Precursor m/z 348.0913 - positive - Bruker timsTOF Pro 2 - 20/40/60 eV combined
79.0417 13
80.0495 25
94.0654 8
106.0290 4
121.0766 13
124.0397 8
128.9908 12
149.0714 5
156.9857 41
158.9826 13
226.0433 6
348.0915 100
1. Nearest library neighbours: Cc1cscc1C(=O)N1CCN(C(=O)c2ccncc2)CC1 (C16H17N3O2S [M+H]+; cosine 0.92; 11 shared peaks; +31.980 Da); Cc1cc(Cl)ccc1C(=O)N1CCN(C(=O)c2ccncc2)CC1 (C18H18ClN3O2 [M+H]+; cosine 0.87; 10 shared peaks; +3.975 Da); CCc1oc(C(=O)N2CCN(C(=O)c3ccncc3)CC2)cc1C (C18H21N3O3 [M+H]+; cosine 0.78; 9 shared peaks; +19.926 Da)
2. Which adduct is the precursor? [M+H]+
3. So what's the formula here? C17H15ClFN3O2
4. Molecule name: 1-(3-chloro-4-fluorobenzoyl)-4-(pyridine-4-carbonyl)piperazine
5. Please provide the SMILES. O=C(c1ccncc1)N1CCN(C(=O)c2ccc(F)c(Cl)c2)CC1
